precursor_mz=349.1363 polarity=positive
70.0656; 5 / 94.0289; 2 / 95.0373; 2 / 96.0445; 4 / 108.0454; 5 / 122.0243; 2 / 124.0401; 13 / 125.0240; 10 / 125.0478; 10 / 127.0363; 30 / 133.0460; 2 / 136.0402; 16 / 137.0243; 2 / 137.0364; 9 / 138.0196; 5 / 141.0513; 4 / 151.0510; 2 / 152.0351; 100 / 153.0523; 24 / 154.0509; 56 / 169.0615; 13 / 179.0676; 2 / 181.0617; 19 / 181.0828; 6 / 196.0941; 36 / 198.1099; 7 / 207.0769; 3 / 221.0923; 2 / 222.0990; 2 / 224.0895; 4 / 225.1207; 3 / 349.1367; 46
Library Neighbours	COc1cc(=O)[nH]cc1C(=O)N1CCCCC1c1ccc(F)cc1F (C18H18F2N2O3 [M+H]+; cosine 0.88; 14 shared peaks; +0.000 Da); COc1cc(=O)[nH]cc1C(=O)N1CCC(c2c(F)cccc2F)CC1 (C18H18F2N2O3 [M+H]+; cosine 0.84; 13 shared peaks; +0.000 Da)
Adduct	[M+H]+
Formula	C18H18F2N2O3
Precursor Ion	C18H19F2N2O3+
Fragments	196.0941 C11H12F2N+, 154.0509 C7H8NO3+, 152.0351 C7H6NO3+
Smiles	COc1cc(=O)[nH]cc1C(=O)N1CCCC1Cc1cc(F)ccc1F
Instrument	Bruker timsTOF Pro 2
Collision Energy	40 eV
Ccs	176.9
